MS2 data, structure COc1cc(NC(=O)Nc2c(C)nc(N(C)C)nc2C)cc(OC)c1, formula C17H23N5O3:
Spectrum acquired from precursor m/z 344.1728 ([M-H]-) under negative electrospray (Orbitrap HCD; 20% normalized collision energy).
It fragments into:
strong (>30%): 152.072 [C8H10NO2-]
medium (5-30%): 165.114 [C8H13N4-] 191.094 [C9H11N4O-]
